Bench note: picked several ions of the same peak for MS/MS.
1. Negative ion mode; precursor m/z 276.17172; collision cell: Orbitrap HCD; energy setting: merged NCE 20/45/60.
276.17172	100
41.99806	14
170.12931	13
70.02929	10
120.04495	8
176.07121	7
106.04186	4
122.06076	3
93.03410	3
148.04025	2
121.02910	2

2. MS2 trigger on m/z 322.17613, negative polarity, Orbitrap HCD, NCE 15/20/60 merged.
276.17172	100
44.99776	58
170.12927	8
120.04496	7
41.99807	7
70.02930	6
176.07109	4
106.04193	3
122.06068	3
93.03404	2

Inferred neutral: 277.1790 from 276.17172 as [M-H]-; 277.1779 from 322.17613 as [M+HCOO]-
FORMULA: C15H23N3O2
FRAGMENTS: from the [M+HCOO]- precursor, 276.17172 C15H22N3O2-; 170.12927 C8H16N3O-; 120.04496 C7H6NO-; 70.02930 C3H4NO-; 41.99807 CNO-
SMILES: CN1CCN(C(C)C(=O)NCc2cccc(O)c2)CC1
